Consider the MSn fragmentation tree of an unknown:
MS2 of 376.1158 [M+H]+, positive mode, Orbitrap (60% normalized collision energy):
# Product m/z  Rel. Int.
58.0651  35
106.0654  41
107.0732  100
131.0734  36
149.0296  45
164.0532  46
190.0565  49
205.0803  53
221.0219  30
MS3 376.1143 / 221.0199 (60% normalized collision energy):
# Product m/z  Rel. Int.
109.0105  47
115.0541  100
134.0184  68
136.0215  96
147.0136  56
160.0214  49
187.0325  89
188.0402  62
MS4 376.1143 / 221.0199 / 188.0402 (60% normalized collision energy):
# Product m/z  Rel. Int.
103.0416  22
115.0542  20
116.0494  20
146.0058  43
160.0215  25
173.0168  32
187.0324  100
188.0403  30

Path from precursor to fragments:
C18H22N3O2S2+, minus C8H13NO2 gives C10H9N2S2+, minus HS gives C10H8N2S+
Q: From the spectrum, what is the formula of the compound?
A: C18H21N3O2S2
Q: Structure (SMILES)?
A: Cc1cccc(NS(=O)(=O)c2c(C)sc(C)c2-c2n[nH]c(C)c2C)c1
Q: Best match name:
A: 4-(3,4-DIMETHYL-1H-PYRAZOL-5-YL)-2,5-DIMETHYL-N-(3-METHYLPHENYL)THIOPHENE-3-SULFONAMIDE
